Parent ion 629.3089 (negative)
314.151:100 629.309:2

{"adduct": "[2M-H]-", "formula": "C17H21N3O3", "instrument": "Bruker timsTOF Pro 2", "collision_energy": "20 eV", "ccs": "250.3"}
